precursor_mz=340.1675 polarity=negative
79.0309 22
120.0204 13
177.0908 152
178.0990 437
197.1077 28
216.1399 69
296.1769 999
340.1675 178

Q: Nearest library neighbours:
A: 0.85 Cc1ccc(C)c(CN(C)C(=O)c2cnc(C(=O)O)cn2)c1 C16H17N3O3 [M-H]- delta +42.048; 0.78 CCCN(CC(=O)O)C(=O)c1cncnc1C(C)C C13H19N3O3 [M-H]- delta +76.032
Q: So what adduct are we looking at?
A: [M-H]-
Q: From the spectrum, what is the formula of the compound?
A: C19H23N3O3
Q: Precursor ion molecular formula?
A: C19H22N3O3-
Q: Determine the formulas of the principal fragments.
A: 296.1769 C18H22N3O-; 216.1399 C14H18NO-; 178.0990 C9H12N3O-
Q: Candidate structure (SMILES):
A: Cc1cccc(C)c1CN(CC(C)C)C(=O)c1cnc(C(=O)O)cn1
Q: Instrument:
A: Bruker timsTOF Pro 2
Q: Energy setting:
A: 20 eV
Q: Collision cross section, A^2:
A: 193.9
